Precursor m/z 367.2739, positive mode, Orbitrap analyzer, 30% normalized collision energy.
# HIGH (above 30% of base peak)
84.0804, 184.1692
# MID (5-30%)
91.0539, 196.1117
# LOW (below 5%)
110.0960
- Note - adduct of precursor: [M+H]+
- Which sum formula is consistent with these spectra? C24H34N2O
- Peak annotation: 196.1117 C14H14N+, 184.1692 C11H22NO+, 91.0539 C7H7+, 84.0804 C5H10N+
- Which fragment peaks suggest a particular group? 91.0539 = benzyl/tropylium
- Degrees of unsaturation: 9
- Key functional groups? tertiary amine; aniline nitrogen; benzene ring; pyrrolidine
- Candidate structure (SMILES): C(C)(C)COCC(CN(Cc1ccccc1)c1ccccc1)N1CCCC1
- Identify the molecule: bepridil
